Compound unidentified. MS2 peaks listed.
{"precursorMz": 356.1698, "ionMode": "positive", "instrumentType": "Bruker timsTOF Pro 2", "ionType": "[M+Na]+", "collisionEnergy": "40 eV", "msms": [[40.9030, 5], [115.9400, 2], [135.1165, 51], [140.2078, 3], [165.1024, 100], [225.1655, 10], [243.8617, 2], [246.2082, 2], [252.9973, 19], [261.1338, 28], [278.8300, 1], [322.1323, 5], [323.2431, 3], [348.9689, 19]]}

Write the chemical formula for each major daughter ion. 261.1338 C13H17N4O2+, 165.1024 C9H13N2O+
Calculated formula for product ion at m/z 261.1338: C13H17N4O2+
What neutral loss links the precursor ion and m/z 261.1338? C3H6NNaO
Deduce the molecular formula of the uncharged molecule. C16H23N5O3
What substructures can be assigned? amide; morpholine; pyrazole
Report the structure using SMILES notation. CCCCn1ncc(C(=O)N2CCOCC2c2nnc(C)o2)c1C
